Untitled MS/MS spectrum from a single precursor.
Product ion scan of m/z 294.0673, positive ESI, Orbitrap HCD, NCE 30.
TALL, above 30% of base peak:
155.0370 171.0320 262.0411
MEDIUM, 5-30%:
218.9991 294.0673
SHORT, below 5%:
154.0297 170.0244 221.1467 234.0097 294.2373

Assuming [M+H]+, subtracting the adduct gives 294.0673 - 1.0073 = 293.0600 Da for the neutral.
Accurate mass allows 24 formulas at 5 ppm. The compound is C10H16ClN3O3S (-0.2 ppm, 4 rings plus double bonds).
Fragment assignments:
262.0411 C9H13ClN3O2S+, loss of methanol (CH4O)
234.0097 C7H9ClN3O2S+, loss of C3H8O
218.9991 C7H8ClN2O2S+, loss of C3H9NO
155.0370 C7H8ClN2+, loss of C3H9NO3S
Structural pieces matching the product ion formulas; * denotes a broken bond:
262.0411 *CCNS(=O)(=O)c1cnc(NCC)c(Cl)c1
234.0097 *NS(=O)(=O)c1cnc(NCC)c(Cl)c1
218.9991 *S(=O)(=O)c1cnc(NCC)c(Cl)c1
155.0370 *c1cnc(NCC)c(Cl)c1
The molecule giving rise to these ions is CCNc1ncc(S(=O)(=O)NCCOC)cc1Cl (C10H16ClN3O3S).
